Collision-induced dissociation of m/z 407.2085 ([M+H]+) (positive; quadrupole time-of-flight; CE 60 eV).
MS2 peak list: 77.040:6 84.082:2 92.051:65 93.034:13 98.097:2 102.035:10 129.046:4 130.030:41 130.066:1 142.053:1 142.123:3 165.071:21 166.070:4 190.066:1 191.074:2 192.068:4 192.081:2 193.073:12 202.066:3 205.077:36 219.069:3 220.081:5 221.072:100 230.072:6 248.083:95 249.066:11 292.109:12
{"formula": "C23H26N4O3", "groups": "amide, tertiary amine, benzene ring, morpholine", "smiles": "CC1CN(CCNC(=O)c2nn(-c3ccccc3)c(=O)c3ccccc23)CC(C)O1"}
